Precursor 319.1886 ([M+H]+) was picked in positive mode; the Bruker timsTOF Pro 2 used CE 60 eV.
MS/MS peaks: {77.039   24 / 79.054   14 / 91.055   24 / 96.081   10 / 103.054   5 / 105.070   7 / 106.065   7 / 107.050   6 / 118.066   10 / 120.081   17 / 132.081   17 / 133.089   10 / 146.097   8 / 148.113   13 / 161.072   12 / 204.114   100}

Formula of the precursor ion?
C15H23N6O2+
Give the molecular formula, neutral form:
C15H22N6O2
How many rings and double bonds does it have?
8
Propose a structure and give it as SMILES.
o1c(CC)nnc1C(C)N1CCCC(c2cc(C(N)=O)[nH]n2)C1
Compound:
3-{1-[1-(5-ethyl-1,3,4-oxadiazol-2-yl)ethyl]piperidin-3-yl}-1H-pyrazole-5-carboxamide
